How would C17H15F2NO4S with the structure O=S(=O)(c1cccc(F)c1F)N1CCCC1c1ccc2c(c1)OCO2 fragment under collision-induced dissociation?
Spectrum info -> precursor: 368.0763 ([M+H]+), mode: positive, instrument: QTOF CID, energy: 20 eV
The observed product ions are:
117.0706: 0.19
145.0659: 0.09
175.0764: 1.00
206.0089: 0.03
246.0404: 0.13
CCS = 167.5
